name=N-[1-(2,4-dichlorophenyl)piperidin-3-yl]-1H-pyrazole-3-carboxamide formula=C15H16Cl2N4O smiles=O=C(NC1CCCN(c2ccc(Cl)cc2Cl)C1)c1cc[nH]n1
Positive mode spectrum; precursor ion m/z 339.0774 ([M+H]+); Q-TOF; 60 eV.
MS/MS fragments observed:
30-100%: 95.0247 144.9614 171.9722. 5-30%: 84.0809 151.0192 152.0264 164.0274 173.9879 174.9671 185.9886 192.0583 200.0035.
Collision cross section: 174.0
